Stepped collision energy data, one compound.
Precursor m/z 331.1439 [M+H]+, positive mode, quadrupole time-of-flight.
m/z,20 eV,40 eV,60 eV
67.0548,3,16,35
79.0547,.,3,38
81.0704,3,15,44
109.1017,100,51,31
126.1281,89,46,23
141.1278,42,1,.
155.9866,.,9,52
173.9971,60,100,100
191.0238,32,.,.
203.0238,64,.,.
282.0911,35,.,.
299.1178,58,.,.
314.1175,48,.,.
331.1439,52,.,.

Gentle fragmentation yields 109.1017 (C8H13+) as the main ion, while stronger fragmentation makes 173.9971 (C4H4N3O3S+) the main ion.
Q: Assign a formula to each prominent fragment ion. 314.1175 C13H20N3O4S+; 299.1178 C12H19N4O3S+; 282.0911 C12H16N3O3S+; 173.9971 C4H4N3O3S+; 155.9866 C4H2N3O2S+; 141.1278 C9H17O+; 126.1281 C8H16N+; 109.1017 C8H13+. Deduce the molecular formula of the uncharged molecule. C13H22N4O4S. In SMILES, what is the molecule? CCC1(CC)C(NC(=O)c2c[nH]nc2S(N)(=O)=O)CC1OC. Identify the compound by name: N-(2,2-diethyl-3-methoxycyclobutyl)-3-sulfamoyl-1H-pyrazole-4-carboxamide.
